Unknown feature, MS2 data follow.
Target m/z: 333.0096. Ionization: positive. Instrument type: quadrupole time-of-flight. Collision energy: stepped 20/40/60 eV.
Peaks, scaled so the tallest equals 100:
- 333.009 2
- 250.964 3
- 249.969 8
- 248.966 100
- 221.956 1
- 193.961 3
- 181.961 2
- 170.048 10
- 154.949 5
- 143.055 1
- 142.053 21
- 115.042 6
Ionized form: [M+H]+. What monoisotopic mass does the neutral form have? 332.0021. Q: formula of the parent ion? C12H10BrN6O+. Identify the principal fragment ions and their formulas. 248.966 C10H6BrN2O+; 154.949 C6H4Br+; 142.053 C9H6N2+. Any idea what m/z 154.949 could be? C6H4Br+. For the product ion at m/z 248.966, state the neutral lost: C2H4N4. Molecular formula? C12H9BrN6O. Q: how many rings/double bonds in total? 11. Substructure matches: amide; benzene ring; pyrazole; aryl bromide. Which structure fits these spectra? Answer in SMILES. O=C(Nc1nnc[nH]1)c1cnn(-c2ccc(Br)cc2)c1.
